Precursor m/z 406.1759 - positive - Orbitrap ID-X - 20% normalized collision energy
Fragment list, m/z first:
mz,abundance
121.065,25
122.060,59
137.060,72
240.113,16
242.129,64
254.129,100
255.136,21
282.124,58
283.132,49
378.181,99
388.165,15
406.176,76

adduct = [M+H]+
formula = C23H23N3O4
precursor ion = C23H24N3O4+
fragments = 378.181 C22H24N3O3+, 254.129 C15H16N3O+, 137.060 C8H9O2+
neutral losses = CO (carbon monoxide) to 378.181
groups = amide, methoxy, nitrile, benzene ring
smiles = COc1ccc(OCC(=O)Nc2c(C#N)c(C)c(C)n2-c2ccc(OC)cc2)cc1
